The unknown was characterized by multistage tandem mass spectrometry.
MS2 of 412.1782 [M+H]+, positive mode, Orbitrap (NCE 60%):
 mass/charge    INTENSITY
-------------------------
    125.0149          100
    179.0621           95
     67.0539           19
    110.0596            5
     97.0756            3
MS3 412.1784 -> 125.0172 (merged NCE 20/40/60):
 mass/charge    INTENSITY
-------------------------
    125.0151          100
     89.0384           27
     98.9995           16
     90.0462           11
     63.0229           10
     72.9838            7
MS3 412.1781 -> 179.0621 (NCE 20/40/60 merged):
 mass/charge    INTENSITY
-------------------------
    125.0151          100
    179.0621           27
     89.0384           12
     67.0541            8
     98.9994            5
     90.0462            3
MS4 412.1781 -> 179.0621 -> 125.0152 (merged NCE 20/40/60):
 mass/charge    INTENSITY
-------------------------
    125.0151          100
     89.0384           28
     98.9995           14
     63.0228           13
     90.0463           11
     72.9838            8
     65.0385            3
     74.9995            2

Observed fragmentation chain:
C23H27ClN3O2+ -(C12H15N3O2)-> C11H12Cl+ -(C4H6)-> C7H6Cl+
Elemental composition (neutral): C23H26ClN3O2
2D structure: Cc1cc(C)n(C(CNC(=O)C2(c3ccc(Cl)cc3)CCCC2)c2ccco2)n1
